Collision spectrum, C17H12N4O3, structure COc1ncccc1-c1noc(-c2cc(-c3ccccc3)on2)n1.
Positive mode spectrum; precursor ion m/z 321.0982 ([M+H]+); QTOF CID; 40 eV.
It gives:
(190.051 5)
(172.040 86)
(162.030 4) = C7H4N3O2+
(161.023 3)
(144.045 3) = C9H6NO+
(116.050 36) = C8H6N+
(114.047 2)
(105.034 100)
(89.039 8)
(77.039 19) = C6H5+
